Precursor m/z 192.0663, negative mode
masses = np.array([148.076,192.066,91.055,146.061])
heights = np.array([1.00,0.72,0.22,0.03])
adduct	[M-H]-
candidate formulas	C8H13F2NS (-0.5 ppm), C10H11NO3 (-1.6 ppm), C5H12ClN5O (+2.8 ppm)
formula	C10H11NO3
precursor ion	C10H10NO3-
fragments	148.076 C9H10NO-; 91.055 C7H7-
name	4-Methylhippuric acid
smiles	Cc1ccc(C(=O)NCC(=O)O)cc1
instrument	Orbitrap ID-X
collision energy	NCE 20%
